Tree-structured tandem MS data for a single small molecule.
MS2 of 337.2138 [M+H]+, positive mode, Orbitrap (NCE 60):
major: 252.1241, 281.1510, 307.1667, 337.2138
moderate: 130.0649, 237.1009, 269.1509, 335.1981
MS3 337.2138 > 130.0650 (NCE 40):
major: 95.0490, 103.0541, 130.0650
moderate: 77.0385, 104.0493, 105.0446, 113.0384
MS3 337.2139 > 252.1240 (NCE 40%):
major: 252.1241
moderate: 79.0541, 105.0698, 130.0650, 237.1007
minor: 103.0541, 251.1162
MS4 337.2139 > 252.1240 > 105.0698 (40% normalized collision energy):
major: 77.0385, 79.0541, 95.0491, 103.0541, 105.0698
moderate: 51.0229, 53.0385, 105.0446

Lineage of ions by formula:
C19H25N6+ -(C5H11N)-> C14H14N5+ -(C6H5N5)-> C8H9+
{"formula": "C19H24N6", "smiles": "Cc1ccc(Nc2nc(N3CCCCC3)nc3c2cnn3C)c(C)c1"}
